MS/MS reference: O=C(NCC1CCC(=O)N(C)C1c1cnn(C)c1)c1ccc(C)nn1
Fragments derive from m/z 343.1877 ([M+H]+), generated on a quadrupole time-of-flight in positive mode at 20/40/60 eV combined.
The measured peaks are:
# mz,Int.,ion
206.1300,100,C11H16N3O+
133.0772,87,C8H9N2+
150.0674,19,C7H8N3O+
175.0878,16,C10H11N2O+
147.0927,9,C9H11N2+
149.1086,7,C9H13N2+
194.1302,6,C10H16N3O+
121.0408,6,C6H5N2O+
106.0662,4,C7H8N+
121.0772,4,C7H9N2+
118.0533,3,C7H6N2+
132.0690,2,C8H8N2+
CCS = 181.9
